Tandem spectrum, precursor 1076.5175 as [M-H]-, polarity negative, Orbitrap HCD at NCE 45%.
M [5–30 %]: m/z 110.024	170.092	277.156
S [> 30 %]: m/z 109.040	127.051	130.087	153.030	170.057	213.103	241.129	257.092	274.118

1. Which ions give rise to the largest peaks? 277.156 C15H21N2O3-, 257.092 C14H13N2O3-, 130.087 C6H12NO2-
2. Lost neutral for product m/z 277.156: C35H49N11O11
3. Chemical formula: C50H71N13O14
4. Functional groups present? carboxylic acid, amide, primary amine, benzene ring, pyrrolidine
5. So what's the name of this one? Nucleoprotein (396-404)
6. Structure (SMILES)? CCC(C)C(NC(=O)C(Cc1ccccc1)NC(=O)C(CCC(N)=O)NC(=O)CNC(=O)C(CC(N)=O)NC(=O)C(CCC(N)=O)NC(=O)C1CCCN1C(=O)C(CCC(N)=O)NC(=O)C(N)Cc1ccccc1)C(=O)O
